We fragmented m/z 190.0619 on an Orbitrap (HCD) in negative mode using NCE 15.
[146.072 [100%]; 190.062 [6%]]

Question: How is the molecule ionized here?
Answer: [M-H]-
Question: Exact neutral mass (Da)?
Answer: 191.0695
Question: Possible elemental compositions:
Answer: C9H9N3O2 (-1.6 ppm)
Question: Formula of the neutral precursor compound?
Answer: C9H9N3O2
Question: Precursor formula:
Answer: C9H8N3O2-
Question: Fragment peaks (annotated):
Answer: 146.072 C8H8N3-
Question: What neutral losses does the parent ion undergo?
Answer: CO2 (carbon dioxide) to 146.072
Question: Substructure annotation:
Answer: carboxylic acid, pyridine, pyrazole
Question: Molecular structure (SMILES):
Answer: Cc1cnc2nn(CC(=O)O)cc2c1
